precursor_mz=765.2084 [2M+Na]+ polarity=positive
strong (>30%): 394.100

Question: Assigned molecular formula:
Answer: C16H16F3N3O4
Question: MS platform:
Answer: Bruker timsTOF Pro 2
Question: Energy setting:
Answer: 20/40/60 eV combined
Question: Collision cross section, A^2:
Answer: 249.9
